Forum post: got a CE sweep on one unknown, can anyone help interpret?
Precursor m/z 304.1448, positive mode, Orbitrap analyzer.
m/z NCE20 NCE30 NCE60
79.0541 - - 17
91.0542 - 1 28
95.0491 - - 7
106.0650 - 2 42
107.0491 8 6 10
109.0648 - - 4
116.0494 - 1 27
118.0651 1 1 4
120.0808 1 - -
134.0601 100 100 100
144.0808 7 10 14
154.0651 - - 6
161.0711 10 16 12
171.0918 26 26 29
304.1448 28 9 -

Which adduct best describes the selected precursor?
[M+H]+
Key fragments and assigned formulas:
171.0918 C11H11N2+; 161.0711 C9H9N2O+; 144.0808 C10H10N+; 134.0601 C8H8NO+; 116.0494 C8H6N+; 107.0491 C7H7O+; 106.0650 C7H8N+; 91.0542 C7H7+
Which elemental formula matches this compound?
C19H17N3O
Which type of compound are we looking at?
Indoles and derivatives / Pyridoindoles
Translate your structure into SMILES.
CN1c2ccccc2C(=O)N2CCc3c([nH]c4ccccc34)C21
Structure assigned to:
Evodiamine
Q: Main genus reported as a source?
Tetradium
